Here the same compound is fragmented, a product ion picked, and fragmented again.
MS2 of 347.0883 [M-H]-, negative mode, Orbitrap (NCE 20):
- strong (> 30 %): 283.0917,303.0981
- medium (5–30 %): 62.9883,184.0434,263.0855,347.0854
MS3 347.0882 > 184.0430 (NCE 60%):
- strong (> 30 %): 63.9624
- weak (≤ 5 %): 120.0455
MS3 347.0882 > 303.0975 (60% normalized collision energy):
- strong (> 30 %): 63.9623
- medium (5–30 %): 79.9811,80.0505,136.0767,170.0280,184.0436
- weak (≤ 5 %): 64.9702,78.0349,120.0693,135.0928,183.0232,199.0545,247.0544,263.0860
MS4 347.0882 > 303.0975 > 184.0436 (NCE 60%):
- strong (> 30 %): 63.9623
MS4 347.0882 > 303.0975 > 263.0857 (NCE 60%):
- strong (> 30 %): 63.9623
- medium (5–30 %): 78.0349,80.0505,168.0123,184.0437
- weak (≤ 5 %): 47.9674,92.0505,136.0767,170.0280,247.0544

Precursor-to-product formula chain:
C14H17F2N2O4S- -(CO2)-> C13H17F2N2O2S- -(C5H7F2N)-> C8H10NO2S-
C14H17F2N2O4S- -(CO2)-> C13H17F2N2O2S- -(F2H2)-> C13H15N2O2S-
Question: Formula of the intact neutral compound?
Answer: C14H18F2N2O4S
Question: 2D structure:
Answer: CN(C)c1cccc(S(=O)(=O)N2CCC(F)(F)C(C(=O)O)C2)c1
